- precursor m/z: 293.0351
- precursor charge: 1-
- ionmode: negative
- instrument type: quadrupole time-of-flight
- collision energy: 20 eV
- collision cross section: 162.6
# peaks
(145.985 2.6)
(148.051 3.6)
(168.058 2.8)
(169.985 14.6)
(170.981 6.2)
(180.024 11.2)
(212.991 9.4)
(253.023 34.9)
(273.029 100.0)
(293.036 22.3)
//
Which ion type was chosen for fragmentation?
[M-H]-
Mass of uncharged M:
294.0421
What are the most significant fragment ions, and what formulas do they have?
273.029 C9H10FN4OS2-; 253.023 C9H9N4OS2-; 212.991 C6H5N4OS2-; 180.024 C7H6N3OS-; 170.981 C4H3N4S2-
Formula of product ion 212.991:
C6H5N4OS2-
Elemental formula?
C9H12F2N4OS2
Which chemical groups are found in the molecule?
urea; thioether
Inferred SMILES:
CSc1nsc(NC(=O)N(CC(F)F)C2CC2)n1
